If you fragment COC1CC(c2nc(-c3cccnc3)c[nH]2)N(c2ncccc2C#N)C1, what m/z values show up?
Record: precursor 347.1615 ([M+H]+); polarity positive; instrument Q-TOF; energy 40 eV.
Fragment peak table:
- > 30 %: 196.0873
- 5–30 %: 131.0609 / 144.0561 / 146.0721 / 161.0589 / 170.0720 / 172.0879 / 176.0824
Collision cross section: 181.4
